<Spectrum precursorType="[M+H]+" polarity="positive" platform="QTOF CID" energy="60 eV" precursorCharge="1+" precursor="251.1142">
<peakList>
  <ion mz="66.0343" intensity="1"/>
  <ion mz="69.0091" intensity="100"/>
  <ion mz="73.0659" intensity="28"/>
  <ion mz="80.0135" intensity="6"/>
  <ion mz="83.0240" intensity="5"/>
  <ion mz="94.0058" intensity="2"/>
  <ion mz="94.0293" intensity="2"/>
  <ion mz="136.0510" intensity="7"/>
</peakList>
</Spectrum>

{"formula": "C11H14N4O3", "groups": "methoxy", "smiles": "COC(C)(C)c1noc(-c2ccc(=O)n(C)n2)n1"}
